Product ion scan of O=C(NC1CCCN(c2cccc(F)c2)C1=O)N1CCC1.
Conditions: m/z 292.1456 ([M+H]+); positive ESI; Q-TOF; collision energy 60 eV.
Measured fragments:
'164.088' '100' [C10H11FN+]
'122.041' '74' [C7H5FN+]
'95.030' '58' [C6H4F+]
'162.073' '19' [C10H9FN+]
'148.057' '11' [C9H7FN+]
'124.057' '9' [C7H7FN+]
'109.045' '8' [C7H6F+]
'136.056' '5' [C8H7FN+]
'135.049' '5' [C8H6FN+]
'75.024' '3'
'74.016' '2'
